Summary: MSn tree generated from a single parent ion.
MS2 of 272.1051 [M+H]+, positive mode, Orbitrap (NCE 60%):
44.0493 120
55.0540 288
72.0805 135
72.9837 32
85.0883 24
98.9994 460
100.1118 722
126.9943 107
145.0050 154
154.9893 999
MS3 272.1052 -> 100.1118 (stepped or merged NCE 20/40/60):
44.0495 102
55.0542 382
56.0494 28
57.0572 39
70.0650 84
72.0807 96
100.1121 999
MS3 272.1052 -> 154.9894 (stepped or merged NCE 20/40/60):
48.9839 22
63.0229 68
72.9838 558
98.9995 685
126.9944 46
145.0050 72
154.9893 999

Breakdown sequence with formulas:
C13H19ClNO3+ -(C7H5ClO3)-> C6H14N+
C13H19ClNO3+ -(C6H15NO)-> C7H4ClO2+
1. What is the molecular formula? C13H18ClNO3
2. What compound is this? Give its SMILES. CCN(CC(C)(C)O)C(=O)c1cc(Cl)ccc1O
